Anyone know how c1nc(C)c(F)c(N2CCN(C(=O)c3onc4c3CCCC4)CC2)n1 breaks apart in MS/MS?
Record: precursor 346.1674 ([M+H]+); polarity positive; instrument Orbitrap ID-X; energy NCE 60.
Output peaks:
Strong, > 30 %: 67.054 / 127.066 / 154.077
Medium, 5–30 %: 94.065 / 168.093 / 180.093 / 195.104 / 197.119
